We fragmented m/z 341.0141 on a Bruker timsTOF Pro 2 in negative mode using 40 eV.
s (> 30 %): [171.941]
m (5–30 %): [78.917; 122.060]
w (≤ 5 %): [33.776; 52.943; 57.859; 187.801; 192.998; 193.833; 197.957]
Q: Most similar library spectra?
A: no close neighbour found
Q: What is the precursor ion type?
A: [M-H]-
Q: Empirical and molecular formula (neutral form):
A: C13H15BrN2O4
Q: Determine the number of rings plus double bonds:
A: 7
Q: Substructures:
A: carboxylic acid, amide, pyridine, pyrrolidine, aryl bromide
Q: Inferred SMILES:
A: O=C(O)C1CCCN1C(=O)CCn1cc(Br)ccc1=O
